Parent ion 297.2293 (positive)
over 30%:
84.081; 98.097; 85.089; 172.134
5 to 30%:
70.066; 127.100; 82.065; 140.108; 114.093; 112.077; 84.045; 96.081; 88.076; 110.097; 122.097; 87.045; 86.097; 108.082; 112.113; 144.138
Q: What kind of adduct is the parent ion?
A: [M+H]+
Q: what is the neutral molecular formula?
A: C15H28N4O2
Q: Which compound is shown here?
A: 6-(methoxymethyl)-2,2-dimethyl-4-{[1-(2-methylpropyl)-1H-1,2,4-triazol-5-yl]methyl}morpholine
Q: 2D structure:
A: O1C(COC)CN(Cc2ncnn2CC(C)C)CC1(C)C
Q: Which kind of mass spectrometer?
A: Bruker timsTOF Pro 2
Q: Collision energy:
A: 60 eV
Q: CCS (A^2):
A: 172.0
